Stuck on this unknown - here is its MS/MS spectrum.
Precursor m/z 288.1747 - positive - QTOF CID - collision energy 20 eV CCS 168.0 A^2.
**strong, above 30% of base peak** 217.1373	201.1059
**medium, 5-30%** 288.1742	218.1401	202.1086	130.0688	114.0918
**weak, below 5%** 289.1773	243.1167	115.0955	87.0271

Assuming [M+H]+, what neutral mass results? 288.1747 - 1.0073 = 287.1674 Da.
11 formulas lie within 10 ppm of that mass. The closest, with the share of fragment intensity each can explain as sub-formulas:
C11H19F2N7 +1.5 ppm, 86%
C13H25N3O2S +2.4 ppm, 91%
C8H20F3N7O -2.5 ppm, 86%
C18H22FNO -3.9 ppm, 86%
C15H26ClNO2 +7.7 ppm, 86%
With C13H25N3O2S, the peak at m/z 130.0688 becomes C6H12NS+; with C11H19F2N7 it stays unassigned.
Fragment-based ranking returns C13H25N3O2S; error = +2.4 ppm, RDBE = 3.
The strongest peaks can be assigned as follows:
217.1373 C10H21N2OS+, loss of C3H5NO
201.1059 C9H17N2OS+, loss of morpholine (C4H9NO)
130.0688 C6H12NS+, loss of C7H14N2O2
114.0918 C6H12NO+, loss of C7H14N2OS
Fragmentation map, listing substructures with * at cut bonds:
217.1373 *N(CCN1CCOCC1)C1CCSC1
201.1059 *CCN(C(=O)NCC)C1CCSC1
130.0688 *CCN(*)C1CCSC1
114.0918 *CCN1CCOCC1
Result: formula C13H25N3O2S, SMILES C1CN(CCN(C(=O)NCC)C2CCSC2)CCO1
